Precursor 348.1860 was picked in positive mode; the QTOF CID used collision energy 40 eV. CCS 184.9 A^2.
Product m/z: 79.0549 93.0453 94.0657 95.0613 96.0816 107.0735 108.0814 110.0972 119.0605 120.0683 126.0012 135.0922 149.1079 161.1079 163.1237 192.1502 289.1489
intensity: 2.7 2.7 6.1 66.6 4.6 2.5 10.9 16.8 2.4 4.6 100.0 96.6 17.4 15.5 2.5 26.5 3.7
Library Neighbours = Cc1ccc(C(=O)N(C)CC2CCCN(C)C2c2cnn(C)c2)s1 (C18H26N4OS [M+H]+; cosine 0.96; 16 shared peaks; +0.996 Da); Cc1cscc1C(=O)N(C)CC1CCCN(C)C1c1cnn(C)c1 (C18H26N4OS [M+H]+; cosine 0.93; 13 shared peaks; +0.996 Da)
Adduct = [M+H]+
Formula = C17H25N5OS
Precursor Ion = C17H26N5OS+
Fragments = 192.1502 C11H18N3+; 161.1079 C10H13N2+; 149.1079 C9H13N2+; 135.0922 C8H11N2+; 126.0012 C5H4NOS+; 110.0972 C7H12N+; 108.0814 C7H10N+; 95.0613 C5H7N2+
Rdbe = 8
Smiles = Cc1nscc1C(=O)N(C)CC1CCCN(C)C1c1cnn(C)c1
